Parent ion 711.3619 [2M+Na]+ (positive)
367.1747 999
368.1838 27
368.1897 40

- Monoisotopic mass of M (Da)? 344.1848
- Molecular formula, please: C18H24N4O3
- Major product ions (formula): 367.1747 C18H24N4NaO3+
- MS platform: Bruker timsTOF Pro 2
- Which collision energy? 40 eV
